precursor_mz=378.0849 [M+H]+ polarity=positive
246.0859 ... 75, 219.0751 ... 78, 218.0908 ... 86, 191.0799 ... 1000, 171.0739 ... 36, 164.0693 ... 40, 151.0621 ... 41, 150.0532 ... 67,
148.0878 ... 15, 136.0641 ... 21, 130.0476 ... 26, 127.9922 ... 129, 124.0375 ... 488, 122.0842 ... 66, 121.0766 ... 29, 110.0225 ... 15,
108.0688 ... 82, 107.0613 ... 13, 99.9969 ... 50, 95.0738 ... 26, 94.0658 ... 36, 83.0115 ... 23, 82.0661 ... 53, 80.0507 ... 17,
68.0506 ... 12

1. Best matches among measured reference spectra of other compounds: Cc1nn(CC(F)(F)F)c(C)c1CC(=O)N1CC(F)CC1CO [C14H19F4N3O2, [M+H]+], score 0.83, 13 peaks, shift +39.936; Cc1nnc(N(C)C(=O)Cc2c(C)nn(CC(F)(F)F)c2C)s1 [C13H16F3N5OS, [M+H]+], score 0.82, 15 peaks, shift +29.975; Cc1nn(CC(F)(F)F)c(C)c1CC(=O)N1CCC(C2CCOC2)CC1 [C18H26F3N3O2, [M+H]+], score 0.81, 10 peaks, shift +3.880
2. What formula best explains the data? C13H14F3N5O3S
3. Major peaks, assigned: 219.0751 C9H10F3N2O+, 218.0908 C9H11F3N3+, 191.0799 C8H10F3N2+
4. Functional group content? ester; amide; methoxy; pyrazole; trifluoromethyl
5. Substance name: methyl 5-{2-[3,5-dimethyl-1-(2,2,2-trifluoroethyl)-1H-pyrazol-4-yl]acetamido}-1,2,4-thiadiazole-3-carboxylate
6. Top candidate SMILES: n1c(C)c(CC(=O)Nc2nc(C(=O)OC)ns2)c(C)n1CC(F)(F)F
7. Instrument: Bruker timsTOF Pro 2
8. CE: 60 eV
9. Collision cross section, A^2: 187.6
